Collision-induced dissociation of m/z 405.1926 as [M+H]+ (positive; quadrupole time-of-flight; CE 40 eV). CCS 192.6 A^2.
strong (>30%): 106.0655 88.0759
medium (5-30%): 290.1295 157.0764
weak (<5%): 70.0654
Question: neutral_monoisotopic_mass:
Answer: 404.1848
Question: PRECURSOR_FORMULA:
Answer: C23H25N4O3+
Question: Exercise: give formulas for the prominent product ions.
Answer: 290.1295 C18H16N3O+, 157.0764 C10H9N2+, 106.0655 C7H8N+, 88.0759 C4H10NO+
Question: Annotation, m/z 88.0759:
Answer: C4H10NO+
Question: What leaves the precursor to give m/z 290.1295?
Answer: C5H9NO2
Question: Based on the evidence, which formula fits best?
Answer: C23H24N4O3
Question: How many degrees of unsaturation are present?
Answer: 14
Question: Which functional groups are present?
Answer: amide, benzene ring, morpholine, pyrazole
Question: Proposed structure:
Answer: O=C(Cc1ccc(-n2cccn2)cc1)Nc1ccc(CC(=O)N2CCOCC2)cc1
